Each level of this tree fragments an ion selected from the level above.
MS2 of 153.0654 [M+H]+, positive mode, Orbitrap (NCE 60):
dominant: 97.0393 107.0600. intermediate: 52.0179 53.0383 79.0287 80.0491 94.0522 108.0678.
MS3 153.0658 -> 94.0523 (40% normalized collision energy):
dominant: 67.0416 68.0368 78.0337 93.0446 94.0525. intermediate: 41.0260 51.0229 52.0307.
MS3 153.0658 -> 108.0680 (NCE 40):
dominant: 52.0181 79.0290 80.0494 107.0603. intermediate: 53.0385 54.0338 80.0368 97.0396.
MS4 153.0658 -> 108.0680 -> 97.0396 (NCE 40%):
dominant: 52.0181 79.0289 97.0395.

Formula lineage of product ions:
C7H9N2O2+ -(C2H3O2)-> C5H6N2+
C7H9N2O2+ -(CHO2)-> C6H8N2+
{"formula": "C7H8N2O2", "name": "3-(Pyrazin-2-yl)propanoic acid", "smiles": "O=C(O)CCc1cnccn1"}
